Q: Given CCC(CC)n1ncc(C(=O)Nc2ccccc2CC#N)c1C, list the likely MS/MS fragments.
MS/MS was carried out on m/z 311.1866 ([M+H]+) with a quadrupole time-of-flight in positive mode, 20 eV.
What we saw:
m/z|I(rel)|Annotation
109.0403|0.339|C5H5N2O+
133.0764|1.000|C8H9N2+
179.1184|0.186|C10H15N2O+
241.1087|0.488|C13H13N4O+
311.1873|0.681|C18H23N4O+
